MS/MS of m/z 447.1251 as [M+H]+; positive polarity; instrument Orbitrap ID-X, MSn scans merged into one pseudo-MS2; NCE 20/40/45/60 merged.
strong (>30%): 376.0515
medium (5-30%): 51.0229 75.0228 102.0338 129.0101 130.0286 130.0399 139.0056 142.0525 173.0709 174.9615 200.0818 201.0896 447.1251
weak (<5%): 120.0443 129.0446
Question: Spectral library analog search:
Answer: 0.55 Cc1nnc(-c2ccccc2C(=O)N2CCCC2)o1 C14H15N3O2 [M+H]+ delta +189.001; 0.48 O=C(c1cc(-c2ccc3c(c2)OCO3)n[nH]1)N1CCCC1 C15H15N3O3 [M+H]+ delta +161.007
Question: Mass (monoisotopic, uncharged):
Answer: 446.1179
Question: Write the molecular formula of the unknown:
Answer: C21H23ClN4O3S
Question: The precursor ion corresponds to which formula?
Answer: C21H24ClN4O3S+
Question: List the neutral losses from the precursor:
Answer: C4H9N (pyrrolidine) to 376.0515
Question: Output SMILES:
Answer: O=c1c2ccccc2c(CNS(=O)(=O)c2cccc(Cl)c2)nn1CCN1CCCC1
